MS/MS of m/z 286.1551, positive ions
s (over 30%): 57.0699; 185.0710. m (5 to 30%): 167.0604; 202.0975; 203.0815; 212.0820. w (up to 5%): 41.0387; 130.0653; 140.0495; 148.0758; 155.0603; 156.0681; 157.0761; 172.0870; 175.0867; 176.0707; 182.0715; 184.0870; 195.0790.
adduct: [M+H]+
neutral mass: 285.1477
candidate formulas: C16H19N3O2 (+0.3 ppm), C10H25Cl2N5 (-3.1 ppm), C13H20FN3O3 (-3.7 ppm), C11H19F4N3O (+4.9 ppm); 11 CHNOPSFCl formulas within 5 ppm
formula: C16H19N3O2
groups: amide; alcohol; pyridine
name: N-[4-(hydroxymethyl)-[2,3'-bipyridin]-6'-yl]-2,2-dimethylpropanamide
smiles: CC(C)(C)C(=O)Nc1ccc(-c2cc(CO)ccn2)cn1
instrument: Orbitrap ID-X
collision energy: 60% (normalized)
